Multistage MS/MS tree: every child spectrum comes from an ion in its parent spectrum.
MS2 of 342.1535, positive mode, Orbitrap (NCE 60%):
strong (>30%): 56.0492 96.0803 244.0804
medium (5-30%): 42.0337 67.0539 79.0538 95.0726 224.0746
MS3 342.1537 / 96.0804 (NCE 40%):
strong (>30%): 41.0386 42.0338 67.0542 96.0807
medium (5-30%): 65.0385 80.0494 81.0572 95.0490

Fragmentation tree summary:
C15H19F3N5O+, minus C9H9F3N4O gives C6H10N+
By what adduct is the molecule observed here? [M+H]+. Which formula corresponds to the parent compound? C15H18F3N5O. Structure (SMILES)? c1(C)c(C)c(N2CCC3(CCO3)CC2)nn2c(C(F)(F)F)nnc12.
